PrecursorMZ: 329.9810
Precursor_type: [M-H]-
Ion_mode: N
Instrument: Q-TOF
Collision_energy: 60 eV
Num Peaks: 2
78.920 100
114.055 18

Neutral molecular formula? C12H14BrNO3S
Formula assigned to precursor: C12H13BrNO3S-
Fragment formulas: 114.055 C5H8NO2-, 78.920 Br-
Do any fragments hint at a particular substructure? 78.920 = bromide
Structure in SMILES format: O=C(O)C1CCN(C(=O)CCc2cc(Br)cs2)C1
Identify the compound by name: 1-[3-(4-bromothiophen-2-yl)propanoyl]pyrrolidine-3-carboxylic acid
